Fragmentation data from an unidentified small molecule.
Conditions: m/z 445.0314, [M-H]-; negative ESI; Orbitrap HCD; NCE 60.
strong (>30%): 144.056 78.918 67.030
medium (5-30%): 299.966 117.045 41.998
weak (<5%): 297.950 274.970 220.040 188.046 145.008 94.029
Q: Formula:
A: C22H15BrN4O2
Q: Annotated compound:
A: N-[4-(4-bromobenzoyl)phenyl]-6-(1H-pyrazol-1-yl)nicotinamide
Q: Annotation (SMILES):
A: c1ccn(-c2ccc(C(=O)Nc3ccc(C(=O)c4ccc(Br)cc4)cc3)cn2)n1
